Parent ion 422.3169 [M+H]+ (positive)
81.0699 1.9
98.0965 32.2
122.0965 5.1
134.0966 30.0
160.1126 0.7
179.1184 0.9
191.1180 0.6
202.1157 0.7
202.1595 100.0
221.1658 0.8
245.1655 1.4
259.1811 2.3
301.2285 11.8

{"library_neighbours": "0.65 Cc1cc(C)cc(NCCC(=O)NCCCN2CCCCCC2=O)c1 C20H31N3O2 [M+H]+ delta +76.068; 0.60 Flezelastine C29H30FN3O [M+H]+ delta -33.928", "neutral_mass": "421.3093", "formula": "C27H39N3O", "class": "N-phenylureas", "smiles": "CC(C)c1cccc(C(C)C)c1NC(=O)NCC1(c2ccc(N(C)C)cc2)CCCC1", "name": "Nevanimibe", "instrument": "Orbitrap ID-X", "collision_energy": "30% (normalized)"}
